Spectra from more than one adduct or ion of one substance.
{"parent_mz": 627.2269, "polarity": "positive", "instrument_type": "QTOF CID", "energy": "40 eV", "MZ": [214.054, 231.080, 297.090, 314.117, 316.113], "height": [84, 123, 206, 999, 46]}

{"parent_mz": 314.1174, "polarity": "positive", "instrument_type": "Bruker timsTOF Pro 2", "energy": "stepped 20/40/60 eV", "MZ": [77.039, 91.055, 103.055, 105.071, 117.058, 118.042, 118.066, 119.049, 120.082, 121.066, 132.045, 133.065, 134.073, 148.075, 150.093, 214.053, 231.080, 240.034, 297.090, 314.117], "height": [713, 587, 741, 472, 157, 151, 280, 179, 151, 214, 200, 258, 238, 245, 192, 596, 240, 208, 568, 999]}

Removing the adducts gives 313.1098 from 627.2269 as [2M+H]+, 313.1101 from 314.1174 as [M+H]+.
FORMULA: C13H19N3O4S
FRAGMENTS: from the [2M+H]+ precursor, 314.117 C13H20N3O4S+, 297.090 C13H17N2O4S+, 214.054 C9H12NO3S+
SMILES: c1(S(N)(=O)=O)cc(CCNC(=O)NCC=C)ccc1OC
